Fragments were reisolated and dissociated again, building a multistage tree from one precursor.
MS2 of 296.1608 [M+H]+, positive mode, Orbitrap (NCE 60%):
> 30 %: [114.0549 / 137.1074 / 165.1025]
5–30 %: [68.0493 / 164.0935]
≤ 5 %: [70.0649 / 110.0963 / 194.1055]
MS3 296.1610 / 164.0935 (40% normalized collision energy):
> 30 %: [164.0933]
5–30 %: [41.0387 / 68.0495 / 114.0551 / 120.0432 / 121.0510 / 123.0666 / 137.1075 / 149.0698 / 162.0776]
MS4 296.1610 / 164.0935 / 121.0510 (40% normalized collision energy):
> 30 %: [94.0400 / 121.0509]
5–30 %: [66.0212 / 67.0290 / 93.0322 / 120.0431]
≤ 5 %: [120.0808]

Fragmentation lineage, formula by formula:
C14H22N3O4+, minus C5H10NO3 gives C9H12N2O+
- Give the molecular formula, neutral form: C14H21N3O4
- Best-matching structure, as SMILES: CC(CC12CCCN1C(=O)C1CCCN1C2=O)OC(N)=O
- Name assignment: 1-(5,10-dioxo-2,3,5a,6,7,8-hexahydro-1H-dipyrrolo[1,2-d:1',2'-f]pyrazin-10a-yl)propan-2-yl carbamate
